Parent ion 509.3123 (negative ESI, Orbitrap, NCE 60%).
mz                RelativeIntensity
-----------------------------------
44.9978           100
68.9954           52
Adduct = [M+HCOO]-
Formula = C27H44O6
Smiles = CC(C(O)CCC(C)(C)O)C1CCC2(O)C3=CC(=O)C4CC(O)C(O)CC4(C)C3CCC12C
